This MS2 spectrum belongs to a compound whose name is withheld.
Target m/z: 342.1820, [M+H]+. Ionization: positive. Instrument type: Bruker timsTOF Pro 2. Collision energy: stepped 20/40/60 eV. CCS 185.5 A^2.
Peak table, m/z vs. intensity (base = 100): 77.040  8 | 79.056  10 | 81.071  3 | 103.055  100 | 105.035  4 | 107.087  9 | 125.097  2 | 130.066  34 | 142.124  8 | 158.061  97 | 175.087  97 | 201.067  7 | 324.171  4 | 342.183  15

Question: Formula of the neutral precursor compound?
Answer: C19H23N3O3
Question: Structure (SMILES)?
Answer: O=C(NCc1coc(-c2ccccc2)n1)NC1C2CCC(C2)C1CO
